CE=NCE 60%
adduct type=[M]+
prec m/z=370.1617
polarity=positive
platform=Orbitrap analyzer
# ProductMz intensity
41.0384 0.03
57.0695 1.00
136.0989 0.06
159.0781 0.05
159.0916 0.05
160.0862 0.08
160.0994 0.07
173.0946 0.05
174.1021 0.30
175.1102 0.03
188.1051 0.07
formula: C17H21F3N4O2
precursor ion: C17H21F3N4O2+
fragments: 188.1051 C10H12N4+, 174.1021 C10H12N3+, 57.0695 C4H9+
diagnostic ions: 57.0695 = butyl cation
smiles: CN(C)c1ccc(NC(=O)C(C)(C)C)c(Cc2nnc(C(F)(F)F)o2)c1
